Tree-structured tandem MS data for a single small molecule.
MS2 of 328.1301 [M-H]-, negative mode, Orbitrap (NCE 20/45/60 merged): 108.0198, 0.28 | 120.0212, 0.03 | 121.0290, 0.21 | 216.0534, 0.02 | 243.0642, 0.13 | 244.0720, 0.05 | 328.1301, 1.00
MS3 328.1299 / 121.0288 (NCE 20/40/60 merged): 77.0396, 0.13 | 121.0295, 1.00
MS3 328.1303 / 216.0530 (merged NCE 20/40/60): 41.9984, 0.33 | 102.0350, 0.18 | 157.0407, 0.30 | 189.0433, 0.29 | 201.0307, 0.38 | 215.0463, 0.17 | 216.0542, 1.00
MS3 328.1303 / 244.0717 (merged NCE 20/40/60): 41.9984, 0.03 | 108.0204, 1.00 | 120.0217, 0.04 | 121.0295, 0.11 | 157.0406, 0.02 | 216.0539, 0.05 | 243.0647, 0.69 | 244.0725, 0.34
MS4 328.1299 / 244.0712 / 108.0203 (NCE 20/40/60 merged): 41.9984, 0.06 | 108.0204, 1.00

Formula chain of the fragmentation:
C17H18N3O4-, minus C10H13N3O2 gives C7H5O2-
C17H18N3O4-, minus C5H8O gives C12H10N3O3-, minus C8H8O2 gives C4H2N3O-
Which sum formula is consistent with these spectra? C17H19N3O4
What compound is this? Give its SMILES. COC(=O)c1ccc(C(=O)Nc2cnn(C3CCOCC3)c2)cc1
